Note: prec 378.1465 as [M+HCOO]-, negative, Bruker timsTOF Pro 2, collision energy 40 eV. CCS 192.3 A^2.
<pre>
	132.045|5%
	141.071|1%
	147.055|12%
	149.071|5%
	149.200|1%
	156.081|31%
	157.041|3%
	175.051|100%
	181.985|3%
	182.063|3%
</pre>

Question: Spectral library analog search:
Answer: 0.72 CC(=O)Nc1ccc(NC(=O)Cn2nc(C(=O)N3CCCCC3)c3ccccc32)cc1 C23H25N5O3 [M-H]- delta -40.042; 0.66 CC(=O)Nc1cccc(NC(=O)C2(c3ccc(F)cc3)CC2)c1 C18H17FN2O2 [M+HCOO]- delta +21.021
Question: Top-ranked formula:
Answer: C20H19N3O2
Question: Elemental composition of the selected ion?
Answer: C21H20N3O4-
Question: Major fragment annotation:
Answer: 182.063 C12H8NO-, 175.051 C9H7N2O2-, 157.041 C9H5N2O-, 156.081 C11H10N-, 149.071 C8H9N2O-, 147.055 C8H7N2O-, 132.045 C8H6NO-
Question: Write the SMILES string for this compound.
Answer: NC(=O)c1cccc(CNC(=O)NCc2ccc3ccccc3c2)c1
Question: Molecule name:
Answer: 3-[({[(naphthalen-2-yl)methyl]carbamoyl}amino)methyl]benzamide
